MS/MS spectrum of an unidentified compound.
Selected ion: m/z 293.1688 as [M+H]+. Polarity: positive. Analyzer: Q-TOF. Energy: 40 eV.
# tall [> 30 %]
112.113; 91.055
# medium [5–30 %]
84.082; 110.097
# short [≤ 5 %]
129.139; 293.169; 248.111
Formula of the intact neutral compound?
C16H24N2OS
Common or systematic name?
2-(benzylsulfanyl)-N-(1-ethylpiperidin-4-yl)acetamide
In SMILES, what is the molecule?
C(C)N1CCC(NC(=O)CSCc2ccccc2)CC1
